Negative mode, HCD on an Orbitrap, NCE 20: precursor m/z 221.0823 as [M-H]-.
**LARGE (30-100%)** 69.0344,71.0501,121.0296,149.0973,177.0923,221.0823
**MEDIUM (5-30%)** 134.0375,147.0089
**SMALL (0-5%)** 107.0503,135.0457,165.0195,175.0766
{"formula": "C12H14O4", "smiles": "CCCCOC(=O)c1ccccc1C(=O)O", "name": "Monobutyl phthalate", "main_family": "Formicidae"}
